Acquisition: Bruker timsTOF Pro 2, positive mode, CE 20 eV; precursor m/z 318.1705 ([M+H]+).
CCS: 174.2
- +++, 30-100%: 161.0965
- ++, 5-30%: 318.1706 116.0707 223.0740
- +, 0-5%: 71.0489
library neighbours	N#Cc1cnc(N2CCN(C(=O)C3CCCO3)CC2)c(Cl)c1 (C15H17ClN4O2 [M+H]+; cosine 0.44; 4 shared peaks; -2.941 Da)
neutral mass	317.1627
candidate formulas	C13H26F3NO2S (-1.3 ppm), C18H23NO4 (+1.6 ppm), C16H25F2NOS (+2.3 ppm); 26 CHNOPSFCl formulas within 10 ppm
formula	C18H23NO4
smiles	COc1ccc2c(c1)CCCC2CC(=O)N1CCC(C(=O)O)C1
